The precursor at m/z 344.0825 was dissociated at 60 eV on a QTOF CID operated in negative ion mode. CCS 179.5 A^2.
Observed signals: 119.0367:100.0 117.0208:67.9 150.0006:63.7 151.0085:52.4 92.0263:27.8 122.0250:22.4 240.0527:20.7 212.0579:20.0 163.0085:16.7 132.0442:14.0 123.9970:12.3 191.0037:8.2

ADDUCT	[M-H]-
FORMULA	C15H15N5O3S
GROUPS	amide; methoxy; thioether; benzene ring; imidazole; pyrimidine
SMILES	COc1ccc(NC(=O)CSc2ncnc3[nH]cnc23)cc1OC
